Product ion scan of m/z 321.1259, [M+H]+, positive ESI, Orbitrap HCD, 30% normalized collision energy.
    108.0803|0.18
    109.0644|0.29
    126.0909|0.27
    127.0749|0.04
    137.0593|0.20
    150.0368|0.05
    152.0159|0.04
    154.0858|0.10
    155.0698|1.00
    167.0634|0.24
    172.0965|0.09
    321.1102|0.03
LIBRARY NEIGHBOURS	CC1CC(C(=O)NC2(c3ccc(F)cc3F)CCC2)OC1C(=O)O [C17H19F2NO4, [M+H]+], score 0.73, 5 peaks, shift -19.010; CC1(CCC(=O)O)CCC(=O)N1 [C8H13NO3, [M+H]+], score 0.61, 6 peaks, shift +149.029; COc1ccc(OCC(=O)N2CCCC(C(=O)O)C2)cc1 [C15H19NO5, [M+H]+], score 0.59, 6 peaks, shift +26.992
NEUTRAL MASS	320.1195
CANDIDATE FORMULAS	C16H20N2O3S (-2.6 ppm), C10H19F3N2O6 (-2.8 ppm), C8H19ClF2N6O3 (+3.4 ppm), C13H22Cl2N4O (+4.9 ppm); 30 CHNOPSFCl formulas within 5 ppm
FORMULA	C16H20N2O3S
FRAGMENTS	172.0965 C8H14NO3+; 167.0634 C8H11N2S+; 155.0698 C8H11O3+; 154.0858 C8H12NO2+; 137.0593 C8H9O2+; 126.0909 C7H12NO+; 109.0644 C7H9O+; 108.0803 C7H10N+
GROUPS	lactone; amide; aniline nitrogen; benzene ring
SMILES	Cc1cccc(NC(=S)NC(=O)CC2CC(C)(C)OC2=O)c1
